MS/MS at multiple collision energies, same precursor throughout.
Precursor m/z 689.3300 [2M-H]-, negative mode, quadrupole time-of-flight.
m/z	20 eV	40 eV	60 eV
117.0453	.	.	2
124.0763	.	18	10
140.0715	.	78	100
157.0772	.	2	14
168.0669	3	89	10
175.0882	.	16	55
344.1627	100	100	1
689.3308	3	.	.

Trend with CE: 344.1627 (C18H22N3O4-) dominant early, 140.0715 (C7H10NO2-) dominant late.
Question: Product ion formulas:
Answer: 344.1627 C18H22N3O4-; 175.0882 C10H11N2O-; 168.0669 C8H10NO3-; 157.0772 C10H9N2-; 140.0715 C7H10NO2-; 124.0763 C7H10NO-
Question: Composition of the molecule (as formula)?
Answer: C18H23N3O4
Question: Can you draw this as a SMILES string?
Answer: CC1(C)C(=O)Nc2ccccc2N1C(=O)CN1CCCC(C(=O)O)C1
